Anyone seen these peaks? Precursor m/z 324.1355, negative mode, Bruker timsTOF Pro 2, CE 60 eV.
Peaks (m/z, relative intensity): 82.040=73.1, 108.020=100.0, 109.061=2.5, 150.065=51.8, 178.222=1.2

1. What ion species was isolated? [M-H]-
2. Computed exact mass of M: 325.1426
3. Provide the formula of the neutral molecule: C18H19N3O3
4. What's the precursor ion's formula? C18H18N3O3-
5. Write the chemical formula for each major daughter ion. 108.020 C4H2N3O-, 82.040 C3H4N3-
6. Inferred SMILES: O=C(O)C1CC1C(=O)Nc1ccnn1C1CCCc2ccccc21
